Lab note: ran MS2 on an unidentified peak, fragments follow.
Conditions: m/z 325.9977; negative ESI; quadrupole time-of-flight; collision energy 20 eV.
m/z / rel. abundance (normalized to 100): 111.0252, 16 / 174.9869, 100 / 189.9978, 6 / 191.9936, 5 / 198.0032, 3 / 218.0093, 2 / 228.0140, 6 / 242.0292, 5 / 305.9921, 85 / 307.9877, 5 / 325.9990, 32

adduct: [M-H]-
formula: C10H11F2NO5S2
smiles: O=S1(=O)CC(O)C(NS(=O)(=O)c2c(F)cccc2F)C1
